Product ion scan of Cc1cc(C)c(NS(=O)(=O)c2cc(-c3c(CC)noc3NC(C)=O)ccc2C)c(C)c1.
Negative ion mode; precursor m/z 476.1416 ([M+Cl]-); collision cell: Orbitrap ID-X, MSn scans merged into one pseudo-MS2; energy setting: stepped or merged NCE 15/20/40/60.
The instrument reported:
strong (>30%): 440.165 [C23H26N3O4S-] 187.064 242.106 116.051 [C8H6N-]
medium (5-30%): 200.095 355.148 [C20H23N2O2S-] 398.154 [C21H24N3O3S-] 171.056
